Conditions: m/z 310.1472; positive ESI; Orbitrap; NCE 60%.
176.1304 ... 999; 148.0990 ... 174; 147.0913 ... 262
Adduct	[M+H]+
Candidate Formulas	C14H17F2N5O (-0.6 ppm), C14H25F2NS2 (+0.9 ppm), C6H19ClF3N9 (-1.6 ppm), C17H16FN5 (+3.1 ppm), C9H17F6N5 (+3.6 ppm); 13 CHNOPSFCl formulas within 5 ppm
Formula	C14H17F2N5O
Precursor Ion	C14H18F2N5O+
Fragments	147.0913 C9H11N2+
Rdbe	8
Groups	pyridine, pyrrolidine
Smiles	Cc1cc(CNc2nnc(C(F)F)o2)cc(N2CCCC2)n1
